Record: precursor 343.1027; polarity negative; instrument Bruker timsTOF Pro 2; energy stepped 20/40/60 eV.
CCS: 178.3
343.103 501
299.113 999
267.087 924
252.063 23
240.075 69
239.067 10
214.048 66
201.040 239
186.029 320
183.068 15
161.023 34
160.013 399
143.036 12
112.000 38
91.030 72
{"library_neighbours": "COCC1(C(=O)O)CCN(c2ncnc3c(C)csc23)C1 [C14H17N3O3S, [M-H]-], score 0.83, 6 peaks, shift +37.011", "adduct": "[M-H]-", "candidate_formulas": "C14H15F3N4O3 (+1.0 ppm), C17H14F2N4O2 (+4.3 ppm), C22H17ClN2 (+5.7 ppm), C12H23ClFN2O4P (+9.2 ppm), C18H26Cl2S (-9.4 ppm); 82 CHNOPSFCl formulas within 10 ppm", "formula": "C14H15F3N4O3", "fragments": "299.113 C13H14F3N4O-, 267.087 C12H10F3N4-, 240.075 C11H9F3N3-, 201.040 C7H4F3N4-, 186.029 C7H3F3N3-", "smiles": "COCC1(C(=O)O)CCN(c2nccn3nc(C(F)(F)F)cc23)C1"}
